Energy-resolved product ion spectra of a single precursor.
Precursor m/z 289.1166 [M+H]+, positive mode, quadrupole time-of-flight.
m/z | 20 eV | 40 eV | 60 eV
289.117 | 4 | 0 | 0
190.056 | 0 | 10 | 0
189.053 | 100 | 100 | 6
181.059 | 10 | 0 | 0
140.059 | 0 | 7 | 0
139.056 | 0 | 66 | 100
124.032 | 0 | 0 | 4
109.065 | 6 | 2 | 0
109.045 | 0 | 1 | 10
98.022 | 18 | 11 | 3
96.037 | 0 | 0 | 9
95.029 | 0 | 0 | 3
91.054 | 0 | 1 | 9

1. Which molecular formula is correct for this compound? C13H15F3N2O2
2. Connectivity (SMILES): C=CCNC(=O)NC(c1ccc(OC)cc1)C(F)(F)F
